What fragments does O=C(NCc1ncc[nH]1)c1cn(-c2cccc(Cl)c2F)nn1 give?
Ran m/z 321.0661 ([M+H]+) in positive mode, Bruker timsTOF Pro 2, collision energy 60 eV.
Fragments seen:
mz:81.045 int:100 C4H5N2+
mz:82.053 int:35 C4H6N2+
mz:168.002 int:15
mz:140.991 int:13
mz:116.991 int:6
mz:133.033 int:6
mz:132.025 int:6
mz:135.048 int:4
mz:128.991 int:4 C6H3ClF+
mz:195.997 int:2
